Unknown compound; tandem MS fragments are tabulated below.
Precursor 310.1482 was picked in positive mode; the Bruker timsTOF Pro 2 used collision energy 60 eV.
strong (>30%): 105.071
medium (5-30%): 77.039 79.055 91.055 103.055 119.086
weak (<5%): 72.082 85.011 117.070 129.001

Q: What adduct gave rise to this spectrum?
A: [M+H]+
Q: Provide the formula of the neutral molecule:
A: C16H23NO3S
Q: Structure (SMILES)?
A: c1cccc(C)c1C(C)(C)CNC(=O)C1CCS(=O)(=O)C1
